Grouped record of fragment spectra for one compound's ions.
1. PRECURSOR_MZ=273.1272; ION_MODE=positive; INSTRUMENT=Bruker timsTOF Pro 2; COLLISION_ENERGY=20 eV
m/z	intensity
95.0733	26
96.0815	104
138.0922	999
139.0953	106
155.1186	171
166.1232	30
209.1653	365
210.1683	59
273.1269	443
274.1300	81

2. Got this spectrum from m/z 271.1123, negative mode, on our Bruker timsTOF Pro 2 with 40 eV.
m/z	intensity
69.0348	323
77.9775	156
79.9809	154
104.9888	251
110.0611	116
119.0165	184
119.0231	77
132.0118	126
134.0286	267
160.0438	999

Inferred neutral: 272.1199 from 273.1272 as [M+H]+; 272.1196 from 271.1123 as [M-H]-
1. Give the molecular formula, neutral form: C12H20N2O3S
2. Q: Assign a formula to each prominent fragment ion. from the [M-H]- precursor, 160.0438 C6H10NO2S-; 134.0286 C4H8NO2S-; 119.0165 C4H7O2S-; 104.9888 C2H3NO2S-; 77.9775 CH2O2S-
3. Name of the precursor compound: N-[1-(3,5-dimethyl-1,2-oxazol-4-yl)propan-2-yl]cyclobutanesulfonamide
4. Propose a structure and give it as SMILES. Cc1noc(C)c1CC(C)NS(=O)(=O)C1CCC1
